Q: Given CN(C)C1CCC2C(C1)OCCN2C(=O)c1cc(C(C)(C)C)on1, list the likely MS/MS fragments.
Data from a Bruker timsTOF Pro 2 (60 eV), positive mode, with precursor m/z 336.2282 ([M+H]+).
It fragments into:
large [over 30%]: m/z 152.071 151.087
medium [5 to 30%]: m/z 98.061 195.112 79.054 77.039 110.097 124.076
CCS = 192.7
